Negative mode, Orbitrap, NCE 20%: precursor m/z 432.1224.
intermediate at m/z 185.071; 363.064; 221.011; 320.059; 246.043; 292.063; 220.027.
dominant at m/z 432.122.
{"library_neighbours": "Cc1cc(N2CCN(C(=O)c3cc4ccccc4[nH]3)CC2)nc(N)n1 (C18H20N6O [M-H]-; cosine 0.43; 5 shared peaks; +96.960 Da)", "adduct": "[M-H]-", "neutral_mass": "433.1306", "formula": "C23H20ClN5O2", "fragments": "246.043 C12H9ClN3O-", "smiles": "[nH]1c(C(=O)N2CCN(c3ccc(=O)n(-c4ccc(Cl)cc4)n3)CC2)cc2ccccc12", "name": "2-(4-CHLOROPHENYL)-6-[4-(1H-INDOLE-2-CARBONYL)PIPERAZIN-1-YL]-2,3-DIHYDROPYRIDAZIN-3-ONE"}
